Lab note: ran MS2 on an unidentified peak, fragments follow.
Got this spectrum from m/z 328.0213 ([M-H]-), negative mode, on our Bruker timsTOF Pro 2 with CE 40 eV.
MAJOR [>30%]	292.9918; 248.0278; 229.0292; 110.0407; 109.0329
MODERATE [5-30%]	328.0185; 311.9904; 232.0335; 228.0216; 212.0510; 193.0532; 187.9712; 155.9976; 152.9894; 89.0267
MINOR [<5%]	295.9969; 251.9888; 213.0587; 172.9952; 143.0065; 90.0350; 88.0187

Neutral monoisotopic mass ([M-H]-): 328.0213 + 1.0073 = 329.0286 Da
formula_candidates=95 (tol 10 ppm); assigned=C14H13ClFNO3S; error=-0.9 ppm; rdbe=8
Annotated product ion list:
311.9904 C13H8ClFNO3S-, loss of CH4
292.9918 C13H8ClNO3S-, loss of CH4F
172.9952 C6H4FNO2S-, loss of C8H8ClO
110.0407 C6H5FN-, loss of C8H7ClO3S
90.0350 C6H4N-, loss of C8H8ClFO3S
89.0267 C6H3N-, loss of C8H9ClFO3S
88.0187 C6H2N-, loss of C8H10ClFO3S
Assign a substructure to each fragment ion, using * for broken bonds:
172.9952 *S(=O)(=O)Nc1ccccc1F
110.0407 *Nc1ccccc1F
90.0350 *Nc1ccccc1*
89.0267 *Nc1ccccc1*
Solution: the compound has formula C14H13ClFNO3S and SMILES COc1cc(C)c(Cl)cc1S(=O)(=O)Nc1ccccc1F.
